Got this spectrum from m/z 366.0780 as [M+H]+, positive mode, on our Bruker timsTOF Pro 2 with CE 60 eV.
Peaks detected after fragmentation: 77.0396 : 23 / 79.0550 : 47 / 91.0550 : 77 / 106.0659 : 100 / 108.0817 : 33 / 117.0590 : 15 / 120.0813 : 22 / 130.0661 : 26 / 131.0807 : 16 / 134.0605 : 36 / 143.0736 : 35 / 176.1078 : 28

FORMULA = C17H17Cl2N3O2
FRAGMENTS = 143.0736 C10H9N+, 134.0605 C8H8NO+, 106.0659 C7H8N+, 91.0550 C7H7+, 79.0550 C6H7+
DIAGNOSTIC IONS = 91.0550 = benzyl/tropylium; 77.0396 = phenyl
SMILES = O=C(Nc1cccc(CNc2ncc(Cl)cc2Cl)c1)C1CCCO1
NAME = N-(3-{[(3,5-dichloropyridin-2-yl)amino]methyl}phenyl)oxolane-2-carboxamide
